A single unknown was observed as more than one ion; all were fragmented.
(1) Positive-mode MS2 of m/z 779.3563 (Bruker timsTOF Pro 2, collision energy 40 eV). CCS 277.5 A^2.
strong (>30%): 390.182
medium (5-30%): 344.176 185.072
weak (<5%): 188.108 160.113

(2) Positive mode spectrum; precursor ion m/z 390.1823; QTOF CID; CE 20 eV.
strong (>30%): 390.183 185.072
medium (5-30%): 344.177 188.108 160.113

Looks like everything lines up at 389.1745 from 779.3563 as [2M+H]+; 389.1750 from 390.1823 as [M+H]+ neutral.
{"formula": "C23H23N3O3", "fragments": "from the [2M+H]+ precursor, 390.182 C23H24N3O3+; 344.176 C22H22N3O+; 185.072 C11H9N2O+; 160.113 C11H14N+", "smiles": "Cc1ccccc1-n1cc(C(=O)N2CCC(C(=O)O)(c3ccccc3)CC2)cn1"}
